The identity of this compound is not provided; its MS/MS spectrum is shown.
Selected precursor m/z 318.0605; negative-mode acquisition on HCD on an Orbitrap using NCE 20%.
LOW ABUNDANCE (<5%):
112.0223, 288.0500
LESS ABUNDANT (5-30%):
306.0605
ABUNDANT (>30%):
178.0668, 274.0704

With [M-H]- as the ion type, we get M = 318.0605 + 1.0073 = 319.0678.
Accurate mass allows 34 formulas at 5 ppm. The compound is C16H14FNO3S (-0.2 ppm, 10 rings plus double bonds).
Fragment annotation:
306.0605 C15H13FNO3S-, loss of C
274.0704 C15H13FNOS-, loss of carbon dioxide (CO2)
178.0668 C10H9FNO-, loss of C6H4O2S
Fragment-to-structure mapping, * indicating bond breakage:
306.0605 *C(C(=O)NCc1ccc(C(=O)O)s1)C(*)c1ccc(F)cc1
274.0704 *c1ccc(CNC(=O)C2CC2c2ccc(F)cc2)s1
178.0668 *NC(=O)C1CC1c1ccc(F)cc1
Everything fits O=C(O)c1ccc(CNC(=O)C2CC2c2ccc(F)cc2)s1, a C16H14FNO3S molecule.
